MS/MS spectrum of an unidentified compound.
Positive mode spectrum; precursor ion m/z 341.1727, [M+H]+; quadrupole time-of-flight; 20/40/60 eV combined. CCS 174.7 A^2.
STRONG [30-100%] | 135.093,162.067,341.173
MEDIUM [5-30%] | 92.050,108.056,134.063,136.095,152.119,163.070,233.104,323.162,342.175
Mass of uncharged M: 340.1648. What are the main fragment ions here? 323.162 C17H19N6O+; 162.067 C8H8N3O+; 135.093 C8H11N2+; 108.056 C5H6N3+; 92.050 C6H6N+. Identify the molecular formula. C17H20N6O2. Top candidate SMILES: Cc1cccc(NCCNC(=O)Cc2c(C)[nH]c3ccnn3c2=O)n1.
